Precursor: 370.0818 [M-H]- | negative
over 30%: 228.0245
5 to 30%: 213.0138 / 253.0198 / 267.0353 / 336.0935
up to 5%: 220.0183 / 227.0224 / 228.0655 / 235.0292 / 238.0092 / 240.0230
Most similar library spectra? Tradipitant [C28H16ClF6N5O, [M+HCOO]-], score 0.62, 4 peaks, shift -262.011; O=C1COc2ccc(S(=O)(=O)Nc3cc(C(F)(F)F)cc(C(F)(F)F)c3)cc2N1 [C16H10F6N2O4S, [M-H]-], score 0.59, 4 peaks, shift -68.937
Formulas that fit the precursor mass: C14H15F6N3S (0.0 ppm), C16H22ClN3OS2 (-0.6 ppm), C8H17F4N5O5S (+1.1 ppm), C19H12F3N3O2 (+2.5 ppm); 68 CHNOPSFCl formulas within 5 ppm
Formula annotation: C14H15F6N3S
Molecular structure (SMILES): FC(F)(F)c1cc(NC(=S)NCC2CCCN2)cc(C(F)(F)F)c1
Instrument: Orbitrap ID-X
CE: 60% (normalized)
